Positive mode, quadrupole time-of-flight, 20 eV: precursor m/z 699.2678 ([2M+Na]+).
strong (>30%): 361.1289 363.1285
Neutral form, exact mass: 338.1397
Which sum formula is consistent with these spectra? C17H23ClN2O3
